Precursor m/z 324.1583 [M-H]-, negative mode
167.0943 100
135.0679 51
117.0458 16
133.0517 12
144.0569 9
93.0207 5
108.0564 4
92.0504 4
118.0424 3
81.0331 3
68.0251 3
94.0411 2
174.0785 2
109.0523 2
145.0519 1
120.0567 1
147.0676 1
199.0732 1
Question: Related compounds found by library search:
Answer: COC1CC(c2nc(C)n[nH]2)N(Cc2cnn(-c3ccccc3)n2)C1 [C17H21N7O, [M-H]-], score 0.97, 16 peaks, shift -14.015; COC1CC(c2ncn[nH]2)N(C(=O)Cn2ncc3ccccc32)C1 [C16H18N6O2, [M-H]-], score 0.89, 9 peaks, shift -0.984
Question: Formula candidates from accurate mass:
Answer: C16H19N7O (+1.4 ppm), C15H23F4NO2 (-2.8 ppm), C14H29FNO2PS (+4.6 ppm); 33 CHNOPSFCl formulas within 10 ppm
Question: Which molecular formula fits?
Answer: C16H19N7O
Question: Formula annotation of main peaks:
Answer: 167.0943 C7H11N4O-, 144.0569 C8H6N3-, 135.0679 C6H7N4-, 133.0517 C6H5N4-, 93.0207 C3HN4-
Question: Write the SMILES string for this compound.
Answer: COC1CC(c2ncn[nH]2)N(Cc2cnn(-c3ccccc3)n2)C1
Question: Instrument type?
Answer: Bruker timsTOF Pro 2
Question: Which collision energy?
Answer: 40 eV
Question: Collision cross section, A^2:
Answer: 184.9
